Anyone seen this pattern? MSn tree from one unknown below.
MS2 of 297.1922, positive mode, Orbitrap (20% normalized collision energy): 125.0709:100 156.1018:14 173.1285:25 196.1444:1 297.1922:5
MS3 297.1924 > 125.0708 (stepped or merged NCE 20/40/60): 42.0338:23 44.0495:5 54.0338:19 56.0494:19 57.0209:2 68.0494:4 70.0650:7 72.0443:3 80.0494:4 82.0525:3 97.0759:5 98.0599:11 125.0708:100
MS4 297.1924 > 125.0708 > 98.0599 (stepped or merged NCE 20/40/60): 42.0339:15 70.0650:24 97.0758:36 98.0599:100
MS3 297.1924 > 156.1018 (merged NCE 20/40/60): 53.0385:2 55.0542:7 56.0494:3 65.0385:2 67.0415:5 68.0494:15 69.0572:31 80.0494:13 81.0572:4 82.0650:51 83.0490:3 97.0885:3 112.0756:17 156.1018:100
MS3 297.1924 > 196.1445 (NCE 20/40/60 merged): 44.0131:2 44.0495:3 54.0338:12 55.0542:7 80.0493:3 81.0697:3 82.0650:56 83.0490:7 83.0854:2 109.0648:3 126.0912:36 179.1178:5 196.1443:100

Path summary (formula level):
C14H25N4O3+ -(C8H16N2O2)-> C6H9N2O+ -(CHN)-> C5H8NO+
C14H25N4O3+ -(C6H11N3O)-> C8H14NO2+
C14H25N4O3+ -(C4H7NO2)-> C10H18N3O+
Precursor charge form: [M+H]+. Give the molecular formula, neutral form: C14H24N4O3. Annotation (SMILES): CON1CCC(CC(=O)NC(C)c2nn(C)cc2O)CC1.
